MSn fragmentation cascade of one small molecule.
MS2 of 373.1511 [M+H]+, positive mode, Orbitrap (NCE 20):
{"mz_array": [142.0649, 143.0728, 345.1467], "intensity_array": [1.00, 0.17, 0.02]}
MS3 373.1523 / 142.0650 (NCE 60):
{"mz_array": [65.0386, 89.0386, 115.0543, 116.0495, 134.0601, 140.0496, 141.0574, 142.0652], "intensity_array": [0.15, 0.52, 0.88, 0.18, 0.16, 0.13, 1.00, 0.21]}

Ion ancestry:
C19H17N8O+, minus C9H9N7O gives C10H8N+
- Which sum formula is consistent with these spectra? C19H16N8O
- SMILES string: OCCn1cc(-c2cnc3nnn(Cc4ccc5ncccc5c4)c3n2)cn1
